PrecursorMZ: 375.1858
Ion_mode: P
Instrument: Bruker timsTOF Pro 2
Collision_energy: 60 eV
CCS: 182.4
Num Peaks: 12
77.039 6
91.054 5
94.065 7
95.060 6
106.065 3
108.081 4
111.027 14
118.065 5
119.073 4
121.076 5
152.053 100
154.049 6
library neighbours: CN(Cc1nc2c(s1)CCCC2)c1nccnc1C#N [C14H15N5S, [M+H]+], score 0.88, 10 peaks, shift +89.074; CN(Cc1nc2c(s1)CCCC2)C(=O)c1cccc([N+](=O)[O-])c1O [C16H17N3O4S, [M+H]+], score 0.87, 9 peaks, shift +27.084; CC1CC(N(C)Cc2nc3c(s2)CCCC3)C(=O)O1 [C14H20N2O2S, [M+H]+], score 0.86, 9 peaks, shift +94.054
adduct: [M+H]+
neutral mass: 374.1776
formula: C19H26N4O2S
groups: amide, pyrazole, thiazole
smiles: CN(Cc1nc2c(s1)CCCC2)C(=O)C1CCCOC1c1ccnn1C
